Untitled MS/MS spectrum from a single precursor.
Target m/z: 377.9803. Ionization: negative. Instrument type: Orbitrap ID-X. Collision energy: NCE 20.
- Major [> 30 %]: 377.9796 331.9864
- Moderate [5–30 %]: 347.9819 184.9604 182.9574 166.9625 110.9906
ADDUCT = [M]-
NEUTRAL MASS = 377.9803
PRECURSOR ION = C15H10N2O4S3-
FRAGMENTS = 331.9864 C15H10NO2S3-; 184.9604 C6H3NO2S2-; 182.9574 C7H3O2S2-
NEUTRAL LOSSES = NO2 (a nitro radical) to 331.9864
FORMULA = C15H10N2O4S3
RDBE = 12
GROUPS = lactam; methoxy; nitro; thioether; benzene ring; thiophene
SMILES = COc1ccc(N2C(=O)C(=Cc3ccc([N+](=O)[O-])s3)SC2=S)cc1
